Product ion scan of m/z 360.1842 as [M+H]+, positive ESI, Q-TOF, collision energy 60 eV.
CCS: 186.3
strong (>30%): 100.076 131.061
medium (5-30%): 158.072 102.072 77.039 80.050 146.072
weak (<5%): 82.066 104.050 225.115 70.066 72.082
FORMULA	C18H22FN5O2
GROUPS	amide; tertiary amine; benzene ring; morpholine; pyrrolidine
SMILES	O=C(C1CC(F)CN1Cc1nncn1-c1ccccc1)N1CCOCC1
